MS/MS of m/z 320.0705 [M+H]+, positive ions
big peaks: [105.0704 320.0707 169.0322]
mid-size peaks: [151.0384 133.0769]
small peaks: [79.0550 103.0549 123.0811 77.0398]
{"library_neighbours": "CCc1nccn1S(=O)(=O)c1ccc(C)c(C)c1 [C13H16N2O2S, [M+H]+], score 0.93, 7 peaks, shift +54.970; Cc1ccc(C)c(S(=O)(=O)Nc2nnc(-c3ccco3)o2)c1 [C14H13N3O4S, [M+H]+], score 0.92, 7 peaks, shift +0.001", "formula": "C14H13N3O4S", "diagnostic_ions": "77.0398 = phenyl", "smiles": "CCc1cccc(S(=O)(=O)Nc2nnc(-c3ccco3)o2)c1", "instrument": "Bruker timsTOF Pro 2", "collision_energy": "20 eV", "ccs": "172.6"}
